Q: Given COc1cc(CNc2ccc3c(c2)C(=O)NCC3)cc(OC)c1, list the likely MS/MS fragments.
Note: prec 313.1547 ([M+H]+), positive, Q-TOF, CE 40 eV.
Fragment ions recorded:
(77.0396,0.08), (91.0550,0.14), (108.0576,0.04), (121.0656,0.17), (123.0809,0.02),
(136.0524,0.03), (151.0760,1.00)
